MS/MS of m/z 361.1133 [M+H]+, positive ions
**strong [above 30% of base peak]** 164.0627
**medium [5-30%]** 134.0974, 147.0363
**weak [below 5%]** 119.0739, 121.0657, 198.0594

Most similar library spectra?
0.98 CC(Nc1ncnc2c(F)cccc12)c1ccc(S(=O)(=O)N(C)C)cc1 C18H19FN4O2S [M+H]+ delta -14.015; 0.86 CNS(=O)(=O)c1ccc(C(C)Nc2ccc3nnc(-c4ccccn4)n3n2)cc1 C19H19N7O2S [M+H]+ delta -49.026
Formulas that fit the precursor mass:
C17H17FN4O2S (+1.1 ppm), C14H18F2N4O3S (-2.1 ppm), C14H21N2O7P (-7.3 ppm), C12H24O10S (-8.3 ppm); 110 CHNOPSFCl formulas within 10 ppm
Neutral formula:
C17H17FN4O2S
Formula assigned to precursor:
C17H18FN4O2S+
Write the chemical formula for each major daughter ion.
164.0627 C8H7FN3+, 147.0363 C8H4FN2+
Functional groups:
sulfonamide, benzene ring, pyrimidine, aryl fluoride
Top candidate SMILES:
C(C)(Nc1ncnc2c(F)cccc12)c1ccc(S(=O)(=O)NC)cc1
Instrument:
Bruker timsTOF Pro 2
CE:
40 eV
CCS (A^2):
190.4
